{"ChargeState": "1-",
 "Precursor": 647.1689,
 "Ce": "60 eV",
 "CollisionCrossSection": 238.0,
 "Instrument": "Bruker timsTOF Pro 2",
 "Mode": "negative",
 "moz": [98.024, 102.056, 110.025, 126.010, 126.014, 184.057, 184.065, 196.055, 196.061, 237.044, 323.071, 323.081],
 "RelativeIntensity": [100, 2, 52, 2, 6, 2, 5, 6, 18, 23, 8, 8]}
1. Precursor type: [2M-H]-
2. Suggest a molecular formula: C15H17ClN2O4
3. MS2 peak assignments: 323.081 C15H16ClN2O4-; 237.044 C11H10ClN2O2-; 196.061 C9H10NO4-; 110.025 C5H4NO2-; 98.024 C4H4NO2-
4. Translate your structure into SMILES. CC(CNC(=O)C1CC(=O)N(c2ccccc2Cl)C1)C(=O)O
5. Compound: 3-{[1-(2-chlorophenyl)-5-oxopyrrolidin-3-yl]formamido}-2-methylpropanoic acid
